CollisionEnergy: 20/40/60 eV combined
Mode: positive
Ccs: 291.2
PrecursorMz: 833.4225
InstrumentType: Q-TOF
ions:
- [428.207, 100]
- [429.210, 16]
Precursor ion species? [2M+Na]+
So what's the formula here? C23H27N5O2
